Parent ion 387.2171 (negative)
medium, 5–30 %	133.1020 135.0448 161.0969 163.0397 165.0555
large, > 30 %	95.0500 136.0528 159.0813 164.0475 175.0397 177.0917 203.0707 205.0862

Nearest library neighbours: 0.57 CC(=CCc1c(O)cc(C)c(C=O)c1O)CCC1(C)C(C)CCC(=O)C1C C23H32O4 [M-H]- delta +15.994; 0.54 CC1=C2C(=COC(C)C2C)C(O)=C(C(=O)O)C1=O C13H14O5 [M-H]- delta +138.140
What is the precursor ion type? [M-H]-
Identify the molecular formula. C23H32O5
What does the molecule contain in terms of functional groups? ketone; aldehyde; phenol; alcohol; benzene ring
Enter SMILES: CC(=CCc1c(O)cc(C)c(C=O)c1O)C(O)CC1(C)C(C)CCC(=O)C1C
Instrument: Orbitrap ID-X
Energy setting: NCE 60
